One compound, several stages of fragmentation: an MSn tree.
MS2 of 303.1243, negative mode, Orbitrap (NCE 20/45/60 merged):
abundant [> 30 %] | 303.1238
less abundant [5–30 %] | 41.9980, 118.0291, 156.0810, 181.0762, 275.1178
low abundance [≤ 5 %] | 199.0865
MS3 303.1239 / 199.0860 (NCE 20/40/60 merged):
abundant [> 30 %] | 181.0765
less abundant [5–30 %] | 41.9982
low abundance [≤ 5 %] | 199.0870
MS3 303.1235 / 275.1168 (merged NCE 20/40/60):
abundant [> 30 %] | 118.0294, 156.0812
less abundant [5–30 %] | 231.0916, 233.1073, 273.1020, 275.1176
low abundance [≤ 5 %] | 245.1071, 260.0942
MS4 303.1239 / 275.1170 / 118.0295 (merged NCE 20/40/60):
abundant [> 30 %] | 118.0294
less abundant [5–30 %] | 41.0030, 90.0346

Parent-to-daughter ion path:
C18H15N4O-, minus N2 gives C18H15N2O-
ADDUCT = [M-H]-
FORMULA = C18H16N4O
SMILES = Cc1ccc2nc(C)c(C(=O)NN=Cc3cccnc3)cc2c1
